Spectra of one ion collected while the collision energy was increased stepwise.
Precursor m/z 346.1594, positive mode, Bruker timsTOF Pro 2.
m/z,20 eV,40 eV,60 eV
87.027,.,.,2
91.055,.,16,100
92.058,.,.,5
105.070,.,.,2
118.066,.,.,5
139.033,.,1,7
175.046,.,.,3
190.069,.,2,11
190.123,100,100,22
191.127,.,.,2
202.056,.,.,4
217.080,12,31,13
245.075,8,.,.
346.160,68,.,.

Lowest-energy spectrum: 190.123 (C12H16NO+) on top. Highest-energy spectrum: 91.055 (C7H7+) on top.
adduct	[M+H]+
fragments	217.080 C12H13N2S+; 190.123 C12H16NO+; 91.055 C7H7+
formula	C18H23N3O2S
smiles	OC1CCN(C(C(=O)Nc2ncc(CC)s2)c2ccccc2)CC1
